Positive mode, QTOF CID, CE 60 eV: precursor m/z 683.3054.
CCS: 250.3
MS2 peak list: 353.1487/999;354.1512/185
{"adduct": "[2M+Na]+", "formula": "C18H22N2O4"}
